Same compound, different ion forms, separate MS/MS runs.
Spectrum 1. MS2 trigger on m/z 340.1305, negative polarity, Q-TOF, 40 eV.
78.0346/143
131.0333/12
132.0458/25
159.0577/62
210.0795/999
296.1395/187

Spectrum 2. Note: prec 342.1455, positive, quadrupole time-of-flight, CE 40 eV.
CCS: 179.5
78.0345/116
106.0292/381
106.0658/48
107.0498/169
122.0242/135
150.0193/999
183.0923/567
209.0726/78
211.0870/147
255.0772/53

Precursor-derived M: 341.1378 from 340.1305 as [M-H]-; 341.1382 from 342.1455 as [M+H]+.
Formula	C18H19N3O4
Fragments	from the [M+H]+ precursor, 211.0870 C13H11N2O+; 183.0923 C12H11N2+; 150.0193 C7H4NO3+; 122.0242 C6H4NO2+; 106.0292 C6H4NO+
Smiles	O=C(Nc1ccc(CN2CCOCC2)cc1)c1ccc(C(=O)O)nc1
